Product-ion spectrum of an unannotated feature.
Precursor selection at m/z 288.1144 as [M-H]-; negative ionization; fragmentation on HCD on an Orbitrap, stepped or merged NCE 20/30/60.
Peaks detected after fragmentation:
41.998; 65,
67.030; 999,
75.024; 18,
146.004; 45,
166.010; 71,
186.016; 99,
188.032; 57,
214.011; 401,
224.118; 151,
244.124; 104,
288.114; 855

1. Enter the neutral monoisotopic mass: 289.1227
2. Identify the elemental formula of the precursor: C15H15FN3O2-
3. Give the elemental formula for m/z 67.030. C3H3N2-
4. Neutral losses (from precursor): CO2 (carbon dioxide) to 244.124
5. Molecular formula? C15H16FN3O2
6. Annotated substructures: carboxylic acid, aniline nitrogen, benzene ring, piperidine, pyrazole, aryl fluoride
7. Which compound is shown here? 3-(4-(1H-PYRAZOL-1-YL)PIPERIDIN-1-YL)-5-FLUOROBENZOIC ACID
8. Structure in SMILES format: O=C(O)c1cc(F)cc(N2CCC(n3cccn3)CC2)c1
